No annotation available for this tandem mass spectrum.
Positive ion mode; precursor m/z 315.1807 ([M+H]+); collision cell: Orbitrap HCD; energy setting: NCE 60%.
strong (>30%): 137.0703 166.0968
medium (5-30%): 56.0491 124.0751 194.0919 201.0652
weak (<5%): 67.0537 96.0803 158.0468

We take [M+H]+, so the intact neutral weighs 315.1807 - 1.0073 = 314.1734 Da.
Neutral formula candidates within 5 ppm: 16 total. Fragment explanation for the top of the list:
C10H19FN10O +2.2 ppm, 91%
C17H22N4O2 -2.7 ppm, 100%
C8H24FN8O2P -3.1 ppm, 14%
C9H24ClFN8O -3.6 ppm, 12%
Result: C17H22N4O2 explains the most MS/MS signal at -2.7 ppm, RDBE 9.
Fragment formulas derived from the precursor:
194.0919 C9H12N3O2+, loss of C8H11N
166.0968 C8H12N3O+, loss of C9H11NO
137.0703 C7H9N2O+, loss of C10H14N2O
Interpreted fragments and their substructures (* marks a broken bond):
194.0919 *C(=O)Cn1c(N)nc(CC)c(C)c1=O
166.0968 *Cn1c(N)nc(CC)c(C)c1=O
137.0703 *c1nc(CC)c(C)c(=O)n1*
The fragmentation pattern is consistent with CCc1nc(N)n(CC(=O)Nc2cccc(C)c2C)c(=O)c1C, formula C17H22N4O2.
